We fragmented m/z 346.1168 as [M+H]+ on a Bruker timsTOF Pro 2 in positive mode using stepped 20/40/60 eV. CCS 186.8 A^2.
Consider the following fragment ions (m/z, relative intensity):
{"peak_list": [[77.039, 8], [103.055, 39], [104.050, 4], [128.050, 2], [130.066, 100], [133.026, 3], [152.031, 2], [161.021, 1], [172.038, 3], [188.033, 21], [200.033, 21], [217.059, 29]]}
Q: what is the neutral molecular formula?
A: C18H14F3N3O
Q: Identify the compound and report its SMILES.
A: CC(NCc1nc2cc(C(F)(F)F)ccc2o1)c1ccc(C#N)cc1
